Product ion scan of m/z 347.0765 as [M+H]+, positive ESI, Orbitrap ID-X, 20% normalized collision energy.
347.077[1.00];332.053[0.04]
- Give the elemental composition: C17H14O8
- Write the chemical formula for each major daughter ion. 332.053 C16H12O8+
- Which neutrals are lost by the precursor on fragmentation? CH3 (a methyl radical) to 332.053
- What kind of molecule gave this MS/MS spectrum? O-methylated flavonoids
- Pathway, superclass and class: Shikimates and Phenylpropanoids; Flavonoids
- List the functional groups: phenol; methoxy; benzene ring
- Name: Axillarin
- Give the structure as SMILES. COc1c(O)cc2oc(-c3ccc(O)c(O)c3)c(OC)c(=O)c2c1O
